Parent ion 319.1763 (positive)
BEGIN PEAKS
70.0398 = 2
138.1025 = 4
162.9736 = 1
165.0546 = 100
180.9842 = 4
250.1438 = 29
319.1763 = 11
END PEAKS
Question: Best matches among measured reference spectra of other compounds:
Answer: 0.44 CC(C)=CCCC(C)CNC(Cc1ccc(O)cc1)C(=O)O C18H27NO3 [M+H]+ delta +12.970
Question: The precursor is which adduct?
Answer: [M+H]+
Question: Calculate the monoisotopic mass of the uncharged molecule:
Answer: 318.1692
Question: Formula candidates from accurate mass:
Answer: C16H22N4O3 (-0.5 ppm), C8H24ClFN8O2 (-1.4 ppm), C11H25F3N4OS (-3.4 ppm); 15 CHNOPSFCl formulas within 5 ppm
Question: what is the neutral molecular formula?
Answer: C16H22N4O3
Question: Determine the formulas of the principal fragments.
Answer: 250.1438 C14H20NO3+; 165.0546 C9H9O3+; 138.1025 C7H12N3+
Question: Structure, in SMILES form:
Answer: COc1cc(OC)cc(C(=O)NC(Cn2nccn2)C(C)C)c1
Question: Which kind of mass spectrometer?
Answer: Orbitrap ID-X
Question: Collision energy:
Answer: NCE 20
